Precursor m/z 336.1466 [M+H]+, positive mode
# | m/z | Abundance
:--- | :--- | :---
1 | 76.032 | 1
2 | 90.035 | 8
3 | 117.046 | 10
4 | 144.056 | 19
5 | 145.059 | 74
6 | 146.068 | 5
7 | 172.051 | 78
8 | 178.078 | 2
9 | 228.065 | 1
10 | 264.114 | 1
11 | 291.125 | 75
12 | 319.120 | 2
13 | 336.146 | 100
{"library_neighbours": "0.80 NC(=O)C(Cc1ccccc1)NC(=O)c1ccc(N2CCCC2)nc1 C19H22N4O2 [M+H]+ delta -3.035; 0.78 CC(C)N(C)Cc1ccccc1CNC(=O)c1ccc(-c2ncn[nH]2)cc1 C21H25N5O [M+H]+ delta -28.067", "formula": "C18H17N5O2", "fragments": "291.125 C17H15N4O+, 172.051 C9H6N3O+, 144.056 C8H6N3+, 90.035 C6H4N+", "smiles": "NC(=O)C(Cc1ccccc1)NC(=O)c1cccc(-n2cncn2)c1", "name": "3-phenyl-2-{[3-(1H-1,2,4-triazol-1-yl)phenyl]formamido}propanamide", "instrument": "Bruker timsTOF Pro 2", "collision_energy": "20/40/60 eV combined", "ccs": "192.1"}
